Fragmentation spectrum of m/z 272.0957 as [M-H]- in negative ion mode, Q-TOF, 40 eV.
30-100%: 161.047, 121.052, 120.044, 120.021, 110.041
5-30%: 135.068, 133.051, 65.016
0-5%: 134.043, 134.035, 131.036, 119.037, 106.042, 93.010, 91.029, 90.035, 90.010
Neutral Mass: 273.1026
Precursor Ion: C13H11FN5O-
Fragments: 161.047 C7H5N4O-; 135.068 C6H7N4-; 133.051 C6H5N4-; 131.036 C6H3N4-; 121.052 C5H5N4-; 120.044 C7H6NO-; 110.041 C6H5FN-; 90.035 C6H4N-
Formula: C13H12FN5O
Rdbe: 10
Groups: amide; nitrile; benzene ring; pyrazole; aryl fluoride
Smiles: Cc1nn(CC(=O)Nc2ccc(F)cc2)c(N)c1C#N
